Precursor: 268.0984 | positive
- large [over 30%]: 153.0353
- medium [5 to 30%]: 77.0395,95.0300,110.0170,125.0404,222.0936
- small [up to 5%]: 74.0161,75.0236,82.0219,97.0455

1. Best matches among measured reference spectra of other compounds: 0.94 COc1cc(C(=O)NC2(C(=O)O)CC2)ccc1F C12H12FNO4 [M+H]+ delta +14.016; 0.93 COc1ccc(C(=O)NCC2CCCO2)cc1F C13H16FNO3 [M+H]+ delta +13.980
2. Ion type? [M+H]+
3. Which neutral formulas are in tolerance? C13H14FNO4 (+1.6 ppm), C16H13NO3 (+5.9 ppm), C11H14ClN5O (+9.1 ppm); 20 CHNOPSFCl formulas within 10 ppm
4. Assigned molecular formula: C13H14FNO4
5. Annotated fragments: 222.0936 C12H13FNO2+; 153.0353 C8H6FO2+; 125.0404 C7H6FO+; 110.0170 C6H3FO+; 95.0300 C6H4F+
6. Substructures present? carboxylic acid, amide, methoxy, benzene ring, aryl fluoride
7. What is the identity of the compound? 1-(2-fluoro-3-methoxybenzamido)cyclobutane-1-carboxylic acid
8. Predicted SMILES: COc1cccc(C(=O)NC2(C(=O)O)CCC2)c1F
9. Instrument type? Bruker timsTOF Pro 2
10. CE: 20/40/60 eV combined
11. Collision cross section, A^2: 154.1
